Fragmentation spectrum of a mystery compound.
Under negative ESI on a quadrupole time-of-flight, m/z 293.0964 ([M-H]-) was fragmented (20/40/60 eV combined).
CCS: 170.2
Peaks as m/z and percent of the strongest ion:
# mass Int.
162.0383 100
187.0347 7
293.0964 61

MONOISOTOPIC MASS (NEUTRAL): 294.1038. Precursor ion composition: C14H17N2O3S-. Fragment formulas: 187.0347 C10H7N2S-, 162.0383 C9H8NS-. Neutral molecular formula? C14H18N2O3S. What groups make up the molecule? amide, alcohol, methoxy, thiophene. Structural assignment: COCC(CO)NC(=O)c1c[nH]cc1-c1ccc(C)s1. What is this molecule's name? N-(1-hydroxy-3-methoxypropan-2-yl)-4-(5-methylthiophen-2-yl)-1H-pyrrole-3-carboxamide.
